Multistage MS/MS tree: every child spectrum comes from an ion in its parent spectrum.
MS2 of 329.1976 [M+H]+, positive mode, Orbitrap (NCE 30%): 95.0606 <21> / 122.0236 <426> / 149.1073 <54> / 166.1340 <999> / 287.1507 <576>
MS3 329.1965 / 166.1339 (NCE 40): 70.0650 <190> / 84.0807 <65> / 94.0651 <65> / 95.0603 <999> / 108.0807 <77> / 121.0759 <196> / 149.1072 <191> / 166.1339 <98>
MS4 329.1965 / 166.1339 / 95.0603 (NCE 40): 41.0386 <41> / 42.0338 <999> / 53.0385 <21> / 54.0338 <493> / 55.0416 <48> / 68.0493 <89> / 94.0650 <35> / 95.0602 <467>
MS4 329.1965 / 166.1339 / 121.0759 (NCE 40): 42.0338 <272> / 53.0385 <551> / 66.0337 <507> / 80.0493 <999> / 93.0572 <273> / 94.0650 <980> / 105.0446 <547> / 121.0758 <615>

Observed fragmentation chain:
C18H25N4O2+, minus C9H9NO2 gives C9H16N3+, minus C4H9N gives C5H7N2+
C18H25N4O2+, minus C9H9NO2 gives C9H16N3+, minus C2H7N gives C7H9N2+
- Based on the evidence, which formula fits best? C18H24N4O2
- Canonical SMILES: n1cc(C2CCCN(C(=O)c3ccc(OC(C)C)nc3)C2)cn1C
